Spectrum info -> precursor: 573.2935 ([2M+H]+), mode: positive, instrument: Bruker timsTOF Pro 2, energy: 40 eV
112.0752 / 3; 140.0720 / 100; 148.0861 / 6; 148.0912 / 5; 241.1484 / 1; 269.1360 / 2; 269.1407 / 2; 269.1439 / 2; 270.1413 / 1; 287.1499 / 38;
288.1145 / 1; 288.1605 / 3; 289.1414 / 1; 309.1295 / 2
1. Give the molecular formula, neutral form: C15H18N4O2
2. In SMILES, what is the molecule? Cc1n[nH]c2cc(NC(=O)CC3CCN(C)C3=O)ccc12
